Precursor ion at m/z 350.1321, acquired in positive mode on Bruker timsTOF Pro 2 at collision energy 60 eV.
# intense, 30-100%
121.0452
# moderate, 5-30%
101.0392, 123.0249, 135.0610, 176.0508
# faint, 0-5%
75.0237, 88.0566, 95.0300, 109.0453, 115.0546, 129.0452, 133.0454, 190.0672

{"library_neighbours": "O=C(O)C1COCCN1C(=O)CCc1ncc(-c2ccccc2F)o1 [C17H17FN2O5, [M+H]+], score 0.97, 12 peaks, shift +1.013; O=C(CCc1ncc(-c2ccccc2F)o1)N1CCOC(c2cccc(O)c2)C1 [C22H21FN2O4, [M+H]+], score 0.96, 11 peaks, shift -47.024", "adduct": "[M+H]+", "candidate_formulas": "C11H23Cl2F2N5O (+0.1 ppm), C14H18F3N3O4 (-0.3 ppm), C17H17F2N3O3 (+2.9 ppm), C12H23F3NO5P (-5.1 ppm), C20H16FN3O2 (+6.2 ppm); 77 CHNOPSFCl formulas within 10 ppm", "formula": "C17H17F2N3O3", "smiles": "C(CC(=O)N1CC(F)CC1C(N)=O)c1ncc(-c2ccccc2F)o1"}
